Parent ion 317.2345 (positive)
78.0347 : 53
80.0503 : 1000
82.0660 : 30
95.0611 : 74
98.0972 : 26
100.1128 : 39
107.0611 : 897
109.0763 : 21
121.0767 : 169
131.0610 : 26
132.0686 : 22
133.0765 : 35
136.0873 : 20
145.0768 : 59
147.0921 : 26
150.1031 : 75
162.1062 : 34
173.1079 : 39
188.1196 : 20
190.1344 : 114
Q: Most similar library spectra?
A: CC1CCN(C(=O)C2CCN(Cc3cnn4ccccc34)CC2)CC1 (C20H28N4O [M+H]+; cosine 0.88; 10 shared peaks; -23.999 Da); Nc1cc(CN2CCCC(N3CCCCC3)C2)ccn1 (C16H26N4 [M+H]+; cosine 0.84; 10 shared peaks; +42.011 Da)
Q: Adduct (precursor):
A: [M+H]+
Q: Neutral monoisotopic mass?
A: 316.2263
Q: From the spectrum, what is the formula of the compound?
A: C18H28N4O
Q: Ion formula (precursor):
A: C18H29N4O+
Q: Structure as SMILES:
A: Nc1cc(CN2CCCC(C(=O)N3CCCCCC3)C2)ccn1
Q: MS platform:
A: Bruker timsTOF Pro 2
Q: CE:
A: 60 eV
Q: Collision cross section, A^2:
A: 180.3
